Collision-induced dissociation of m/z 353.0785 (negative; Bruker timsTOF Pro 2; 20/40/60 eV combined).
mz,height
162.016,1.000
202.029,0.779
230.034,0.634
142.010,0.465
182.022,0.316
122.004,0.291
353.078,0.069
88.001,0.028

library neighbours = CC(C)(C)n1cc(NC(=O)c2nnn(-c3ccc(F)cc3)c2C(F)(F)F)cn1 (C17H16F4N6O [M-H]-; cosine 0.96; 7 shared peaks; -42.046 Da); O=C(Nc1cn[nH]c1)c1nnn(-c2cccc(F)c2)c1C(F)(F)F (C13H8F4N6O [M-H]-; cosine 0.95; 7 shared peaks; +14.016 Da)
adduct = [M-H]-
formula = C14H10F4N6O
fragments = 230.034 C9H4F4N3-
groups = amide, benzene ring, pyrazole, trifluoromethyl, aryl fluoride
smiles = Cn1cc(NC(=O)c2nnn(-c3ccc(F)cc3)c2C(F)(F)F)cn1
